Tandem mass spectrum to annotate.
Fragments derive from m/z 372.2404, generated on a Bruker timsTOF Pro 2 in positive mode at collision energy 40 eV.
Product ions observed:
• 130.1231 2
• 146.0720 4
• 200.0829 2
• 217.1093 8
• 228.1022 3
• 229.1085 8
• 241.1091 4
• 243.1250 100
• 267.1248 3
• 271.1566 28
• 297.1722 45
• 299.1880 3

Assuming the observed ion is [M+H]+, M is 372.2404 - 1.0073 = 371.2331 Da.
Of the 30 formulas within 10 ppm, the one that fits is C20H29N5O2 (+2.7 ppm, RDBE 9).
With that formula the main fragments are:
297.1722 C17H21N4O+, loss of C3H9NO
271.1566 C15H19N4O+, loss of C5H11NO
267.1248 C15H15N4O+, loss of C5H15NO
243.1250 C13H15N4O+, loss of C7H15NO
241.1091 C13H13N4O+, loss of C7H17NO
229.1085 C12H13N4O+, loss of C8H17NO
217.1093 C11H13N4O+, loss of C9H17NO
146.0720 C8H8N3+, loss of C12H22N2O2
Explained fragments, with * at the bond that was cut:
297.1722 *CCN(CC(*)CC)c1ccc(-c2nc(CC)cc(=O)[nH]2)cn1
271.1566 *C(CC)CN(*)c1ccc(-c2nc(CC)cc(=O)[nH]2)cn1
267.1248 *C(CC)CN(*)c1ccc(-c2nc(CC)cc(=O)[nH]2)cn1
217.1093 *N(*)c1ccc(-c2nc(CC)cc(=O)[nH]2)cn1
Best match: CCc1cc(=O)[nH]c(-c2ccc(N3CCN(CCOC)C(CC)C3)nc2)n1 [C20H29N5O2]
